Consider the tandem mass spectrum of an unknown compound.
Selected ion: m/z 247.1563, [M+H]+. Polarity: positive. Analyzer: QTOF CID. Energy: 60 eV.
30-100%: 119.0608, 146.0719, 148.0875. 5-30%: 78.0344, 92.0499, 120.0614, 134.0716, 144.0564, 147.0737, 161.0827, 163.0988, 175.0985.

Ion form [M+H]+; neutral M computed as 247.1563 - 1.0073 = 246.1490.
Considering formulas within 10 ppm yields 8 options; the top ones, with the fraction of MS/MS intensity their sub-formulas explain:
C11H23N2O2P -2.8 ppm, 56%
C12H23ClN2O -3.5 ppm, 56%
C13H18N4O +3.9 ppm, 92%
Result: C13H18N4O explains the most MS/MS signal at +3.9 ppm, RDBE 7.
Product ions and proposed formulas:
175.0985 C9H11N4+, loss of C4H8O
163.0988 C8H11N4+, loss of C5H8O
161.0827 C8H9N4+, loss of C5H10O
148.0875 C8H10N3+, loss of C5H9NO
146.0719 C8H8N3+, loss of C5H11NO
144.0564 C8H6N3+, loss of C5H13NO
Matched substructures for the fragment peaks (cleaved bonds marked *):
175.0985 *Cn1c(C)c(C)c2c(N)ncnc21
163.0988 *n1c(C)c(C)c2c(N)ncnc21
161.0827 *n1c(C)c(C)c2c(N)ncnc21
148.0875 *c1ncnc2c1c(C)c(C)n2*
Our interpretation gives 5,6-dimethyl-7-[(oxolan-2-yl)methyl]-7H-pyrrolo[2,3-d]pyrimidin-4-amine (C13H18N4O): n1(CC2CCCO2)c(C)c(C)c2c(N)ncnc21
